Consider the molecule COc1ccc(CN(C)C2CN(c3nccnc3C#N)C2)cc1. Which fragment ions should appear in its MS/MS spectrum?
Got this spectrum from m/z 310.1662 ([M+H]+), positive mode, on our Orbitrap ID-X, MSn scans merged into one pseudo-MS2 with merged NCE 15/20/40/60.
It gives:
strong (>30%): 121.0645 [C8H9O+] 78.0462 [C6H6+]
medium (5-30%): 95.0489 [C6H7O+] 91.0541 [C7H7+] 77.0384 [C6H5+] 51.0229 [C4H3+]
weak (<5%): 106.0412 [C7H6O+] 105.0445 [C6H5N2+] 65.0384 [C5H5+] 52.0307 [C4H4+]
